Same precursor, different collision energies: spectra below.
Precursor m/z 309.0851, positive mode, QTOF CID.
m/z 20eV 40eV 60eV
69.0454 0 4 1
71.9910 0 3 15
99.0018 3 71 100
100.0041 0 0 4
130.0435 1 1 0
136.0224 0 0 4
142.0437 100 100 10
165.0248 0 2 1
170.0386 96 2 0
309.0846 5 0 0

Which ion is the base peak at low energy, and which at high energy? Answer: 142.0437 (C5H8N3S+) and 99.0018 (C3H3N2S+), respectively.
Adduct: [M+H]+
Formula: C13H16N4OS2
Smiles: n1nc(C)sc1N(C)CC(=O)Nc1ccccc1SC
